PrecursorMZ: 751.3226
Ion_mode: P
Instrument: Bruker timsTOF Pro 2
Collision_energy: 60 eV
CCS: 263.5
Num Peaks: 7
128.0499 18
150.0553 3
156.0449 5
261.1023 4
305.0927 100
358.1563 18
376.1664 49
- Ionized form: [2M+H]+
- Formula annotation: C22H21N3O3
- Rings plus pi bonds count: 14
- Annotation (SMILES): c1cccc2ccc(C(=O)Nc3cc(C(=O)N4CCCC4)ccc3OC)nc12
